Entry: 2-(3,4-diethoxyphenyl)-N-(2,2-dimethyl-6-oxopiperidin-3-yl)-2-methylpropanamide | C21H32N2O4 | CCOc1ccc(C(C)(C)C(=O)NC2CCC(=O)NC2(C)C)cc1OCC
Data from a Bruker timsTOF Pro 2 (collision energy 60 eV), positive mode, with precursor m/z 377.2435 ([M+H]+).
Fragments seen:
HIGH (> 30 %):
105.0712 [C8H9+], 123.0451, 133.0657 [C9H9O+], 151.0765 [C9H11O2+], 179.1077 [C11H15O2+]
MID (5–30 %):
79.0557 [C6H7+], 111.0454, 123.0815 [C8H11O+]
